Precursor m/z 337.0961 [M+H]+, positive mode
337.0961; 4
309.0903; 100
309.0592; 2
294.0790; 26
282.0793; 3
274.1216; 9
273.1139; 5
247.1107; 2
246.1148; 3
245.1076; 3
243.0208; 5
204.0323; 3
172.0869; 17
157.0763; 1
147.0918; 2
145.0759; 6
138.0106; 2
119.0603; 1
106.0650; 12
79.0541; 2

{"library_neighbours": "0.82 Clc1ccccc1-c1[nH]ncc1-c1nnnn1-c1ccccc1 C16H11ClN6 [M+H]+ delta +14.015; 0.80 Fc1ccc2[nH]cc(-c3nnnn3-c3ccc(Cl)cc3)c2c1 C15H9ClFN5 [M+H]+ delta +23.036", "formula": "C17H13ClN6", "rdbe": "14", "groups": "benzene ring, pyrazole, aryl chloride", "smiles": "Cc1ccc(-n2nnnc2-c2cnn(-c3ccc(Cl)cc3)c2)cc1", "instrument": "Orbitrap ID-X", "collision_energy": "30% (normalized)"}
